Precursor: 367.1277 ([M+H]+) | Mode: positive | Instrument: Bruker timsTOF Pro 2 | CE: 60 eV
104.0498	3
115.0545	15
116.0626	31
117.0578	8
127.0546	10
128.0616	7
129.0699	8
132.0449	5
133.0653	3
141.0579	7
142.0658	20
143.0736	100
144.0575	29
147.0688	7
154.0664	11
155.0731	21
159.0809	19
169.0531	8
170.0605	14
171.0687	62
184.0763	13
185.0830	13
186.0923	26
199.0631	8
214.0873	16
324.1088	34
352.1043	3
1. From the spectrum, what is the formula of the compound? C18H17F3N2O3
2. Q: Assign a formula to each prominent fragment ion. 324.1088 C16H15F3N2O2+; 199.0631 C12H9NO2+; 185.0830 C12H11NO+; 184.0763 C12H10NO+; 170.0605 C11H8NO+; 155.0731 C11H9N+; 132.0449 C8H6NO+
3. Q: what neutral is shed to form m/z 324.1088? C2H3O
4. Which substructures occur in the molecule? amide, alcohol, methoxy, benzene ring, pyridine, pyrrolidine, trifluoromethyl
5. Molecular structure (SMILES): COc1ccc(-c2cncc(C(=O)N3CCC(O)(C(F)(F)F)C3)c2)cc1
